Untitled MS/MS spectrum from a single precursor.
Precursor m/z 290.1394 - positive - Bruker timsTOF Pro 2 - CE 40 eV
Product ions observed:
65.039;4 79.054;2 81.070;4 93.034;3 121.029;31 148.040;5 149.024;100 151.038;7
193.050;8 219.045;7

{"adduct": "[M+H]+", "neutral_mass": "289.1314", "precursor_ion": "C16H20NO4+", "formula": "C16H19NO4", "rdbe": "8", "groups": "carboxylic acid, amide, benzene ring, morpholine", "smiles": "O=C(O)c1cccc(C(=O)N2CCOC3CCCCC32)c1"}
